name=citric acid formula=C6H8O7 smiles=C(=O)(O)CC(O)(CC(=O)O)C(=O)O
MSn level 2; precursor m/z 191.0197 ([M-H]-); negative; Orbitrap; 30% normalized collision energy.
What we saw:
[57.0341,10], [85.0289,41], [87.0082,71], [111.0082,100], [129.0186,4]
